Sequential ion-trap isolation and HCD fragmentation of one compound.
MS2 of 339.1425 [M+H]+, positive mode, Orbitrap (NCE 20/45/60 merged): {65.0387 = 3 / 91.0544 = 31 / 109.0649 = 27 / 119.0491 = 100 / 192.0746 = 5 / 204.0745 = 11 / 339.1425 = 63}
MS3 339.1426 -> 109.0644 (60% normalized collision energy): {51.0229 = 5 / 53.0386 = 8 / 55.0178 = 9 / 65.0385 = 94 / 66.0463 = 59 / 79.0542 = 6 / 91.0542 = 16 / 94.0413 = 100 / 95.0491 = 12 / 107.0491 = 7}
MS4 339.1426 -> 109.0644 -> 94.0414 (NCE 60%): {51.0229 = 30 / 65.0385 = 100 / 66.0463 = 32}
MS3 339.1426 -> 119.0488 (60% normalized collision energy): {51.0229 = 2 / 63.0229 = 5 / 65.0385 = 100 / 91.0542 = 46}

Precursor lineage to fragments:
C16H18F3N4O+ -(C8H11F3N4)-> C8H7O+
{"formula": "C16H17F3N4O", "smiles": "c1cc(C)cc(C(=O)NCc2nnc3n2CCC(C(F)(F)F)C3)c1"}
